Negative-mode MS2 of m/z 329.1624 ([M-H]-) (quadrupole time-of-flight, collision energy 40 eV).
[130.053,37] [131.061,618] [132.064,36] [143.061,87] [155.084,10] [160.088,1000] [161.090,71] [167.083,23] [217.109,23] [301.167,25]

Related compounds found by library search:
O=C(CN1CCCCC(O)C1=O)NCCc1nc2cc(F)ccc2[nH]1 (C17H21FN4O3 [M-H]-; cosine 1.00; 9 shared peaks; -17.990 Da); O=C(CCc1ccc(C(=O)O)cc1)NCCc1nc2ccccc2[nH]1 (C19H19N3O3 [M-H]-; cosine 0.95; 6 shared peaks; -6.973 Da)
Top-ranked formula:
C17H22N4O3
Sum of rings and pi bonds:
9
Resolved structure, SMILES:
O=C(CN1CCCCC(O)C1=O)NCCc1nc2ccccc2[nH]1
